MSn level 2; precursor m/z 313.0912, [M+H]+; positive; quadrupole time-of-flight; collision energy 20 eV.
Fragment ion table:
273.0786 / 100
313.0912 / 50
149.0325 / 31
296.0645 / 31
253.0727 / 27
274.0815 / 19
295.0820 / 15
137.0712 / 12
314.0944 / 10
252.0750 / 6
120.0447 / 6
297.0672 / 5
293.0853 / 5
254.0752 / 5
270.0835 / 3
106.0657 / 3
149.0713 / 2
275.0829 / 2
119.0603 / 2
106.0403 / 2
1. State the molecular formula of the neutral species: C13H11F3N4O2
2. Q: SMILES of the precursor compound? NC(=O)c1ccc(NC(=O)Cn2ccc(C(F)(F)F)n2)cc1
